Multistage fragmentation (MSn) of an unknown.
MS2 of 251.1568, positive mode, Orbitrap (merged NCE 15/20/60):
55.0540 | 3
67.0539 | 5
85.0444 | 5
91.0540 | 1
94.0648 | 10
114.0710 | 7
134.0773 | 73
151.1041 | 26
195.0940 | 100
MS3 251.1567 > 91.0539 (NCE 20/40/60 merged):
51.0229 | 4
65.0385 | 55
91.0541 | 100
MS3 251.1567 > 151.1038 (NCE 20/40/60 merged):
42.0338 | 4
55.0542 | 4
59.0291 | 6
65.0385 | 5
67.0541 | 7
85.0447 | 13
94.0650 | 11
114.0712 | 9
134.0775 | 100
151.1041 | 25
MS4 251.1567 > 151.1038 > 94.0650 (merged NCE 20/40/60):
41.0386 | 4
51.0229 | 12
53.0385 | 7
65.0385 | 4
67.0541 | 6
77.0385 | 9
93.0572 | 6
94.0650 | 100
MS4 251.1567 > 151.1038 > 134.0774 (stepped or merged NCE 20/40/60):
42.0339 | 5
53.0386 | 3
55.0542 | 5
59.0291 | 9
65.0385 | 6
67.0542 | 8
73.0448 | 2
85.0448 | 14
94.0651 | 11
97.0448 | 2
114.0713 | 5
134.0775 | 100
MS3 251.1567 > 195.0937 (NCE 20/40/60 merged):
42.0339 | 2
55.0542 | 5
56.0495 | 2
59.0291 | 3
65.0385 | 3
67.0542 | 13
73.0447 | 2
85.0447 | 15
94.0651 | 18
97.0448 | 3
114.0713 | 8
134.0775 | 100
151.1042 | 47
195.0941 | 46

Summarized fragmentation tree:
C11H21F2N2O2+ -(C5H8O2)-> C6H13F2N2+ -(F2H5N)-> C6H8N+
C11H21F2N2O2+ -(C5H8O2)-> C6H13F2N2+ -(H3N)-> C6H10F2N+
C11H21F2N2O2+ -(C4H8)-> C7H13F2N2O2+
Question: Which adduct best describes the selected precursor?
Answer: [M+H]+
Question: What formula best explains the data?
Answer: C11H20F2N2O2
Question: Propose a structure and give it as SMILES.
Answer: FC1(F)CCC(CNC(=O)OC(C)(C)C)NC1
